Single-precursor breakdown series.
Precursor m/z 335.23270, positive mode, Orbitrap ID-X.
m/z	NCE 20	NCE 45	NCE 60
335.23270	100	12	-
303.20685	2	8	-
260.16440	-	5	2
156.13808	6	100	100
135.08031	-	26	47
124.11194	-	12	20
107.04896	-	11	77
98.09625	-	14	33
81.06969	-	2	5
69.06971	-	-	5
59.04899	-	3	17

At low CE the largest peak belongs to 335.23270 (C19H31N2O3+); by high CE, 156.13808 (C9H18NO+) is largest.
1. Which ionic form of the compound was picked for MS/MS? [M+H]+
2. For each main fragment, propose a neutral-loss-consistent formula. 156.13808 C9H18NO+, 135.08031 C9H11O+, 124.11194 C8H14N+, 107.04896 C7H7O+, 98.09625 C6H12N+, 59.04899 C3H7O+
3. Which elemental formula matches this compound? C19H30N2O3
4. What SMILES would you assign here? CCOc1ccc(CC(=O)NCC2CCN(CCOC)CC2)cc1
